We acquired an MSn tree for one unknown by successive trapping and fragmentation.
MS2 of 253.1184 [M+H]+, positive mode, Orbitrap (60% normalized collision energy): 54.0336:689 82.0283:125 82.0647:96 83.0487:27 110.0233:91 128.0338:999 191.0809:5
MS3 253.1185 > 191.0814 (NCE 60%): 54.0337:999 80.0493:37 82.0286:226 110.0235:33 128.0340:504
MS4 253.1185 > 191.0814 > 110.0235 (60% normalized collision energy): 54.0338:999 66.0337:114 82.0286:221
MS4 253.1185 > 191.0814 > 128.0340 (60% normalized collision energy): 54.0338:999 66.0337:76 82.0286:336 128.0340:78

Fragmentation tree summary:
C12H17N2O4+ -(C2H6O2)-> C10H11N2O2+ -(C5H7N)-> C5H4NO2+
1. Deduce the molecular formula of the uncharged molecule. C12H16N2O4
2. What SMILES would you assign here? Cc1nc(C(=O)N2CCC(CC(=O)O)CC2)co1
